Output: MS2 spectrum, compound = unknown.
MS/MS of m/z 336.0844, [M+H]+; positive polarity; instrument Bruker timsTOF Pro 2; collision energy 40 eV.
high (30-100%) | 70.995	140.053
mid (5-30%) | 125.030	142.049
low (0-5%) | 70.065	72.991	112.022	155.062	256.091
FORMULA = C15H17N3O2S2
SMILES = c1sc(CCC)nc1CN(c1cccc(C#N)c1)S(C)(=O)=O
